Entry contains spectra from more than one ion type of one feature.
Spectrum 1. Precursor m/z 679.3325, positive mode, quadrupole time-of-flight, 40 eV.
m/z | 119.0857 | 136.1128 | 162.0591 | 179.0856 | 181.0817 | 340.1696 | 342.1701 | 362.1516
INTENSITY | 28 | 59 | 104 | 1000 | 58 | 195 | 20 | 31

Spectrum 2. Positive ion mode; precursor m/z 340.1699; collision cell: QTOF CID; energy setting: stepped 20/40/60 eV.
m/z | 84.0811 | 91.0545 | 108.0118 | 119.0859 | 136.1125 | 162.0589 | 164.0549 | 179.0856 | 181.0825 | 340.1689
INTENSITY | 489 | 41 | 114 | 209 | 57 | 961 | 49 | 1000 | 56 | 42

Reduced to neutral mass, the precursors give 339.1626 from 679.3325 as [2M+H]+, 339.1626 from 340.1699 as [M+H]+.
Formula	C16H25N3O3S
Fragments	from the [M+H]+ precursor, 162.0589 C6H12NO2S+; 136.1125 C9H14N+; 119.0859 C9H11+; 108.0118 C2H6NO2S+; 84.0811 C5H10N+
Smiles	Cc1ccccc1CCNC(=O)NC1CCCN(S(C)(=O)=O)C1
